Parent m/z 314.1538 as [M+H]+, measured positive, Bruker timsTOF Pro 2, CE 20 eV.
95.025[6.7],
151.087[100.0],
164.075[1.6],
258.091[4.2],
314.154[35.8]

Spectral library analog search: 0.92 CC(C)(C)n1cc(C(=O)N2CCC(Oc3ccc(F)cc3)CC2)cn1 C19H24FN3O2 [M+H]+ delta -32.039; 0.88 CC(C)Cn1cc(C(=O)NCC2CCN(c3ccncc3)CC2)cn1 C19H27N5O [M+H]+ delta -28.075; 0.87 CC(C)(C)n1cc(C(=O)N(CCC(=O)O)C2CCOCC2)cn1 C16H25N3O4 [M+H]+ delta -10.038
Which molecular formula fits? C14H23N3O3S
Fragment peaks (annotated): 258.091 C10H16N3O3S+, 151.087 C8H11N2O+, 95.025 C4H3N2O+
Functional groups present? amide, sulfone, pyrazole
Any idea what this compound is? 7-methyl-4-[1-(2-methylpropyl)-1H-pyrazole-4-carbonyl]-1lambda6,4-thiazepane-1,1-dione
Elucidated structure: CC(C)Cn1cc(C(=O)N2CCC(C)S(=O)(=O)CC2)cn1
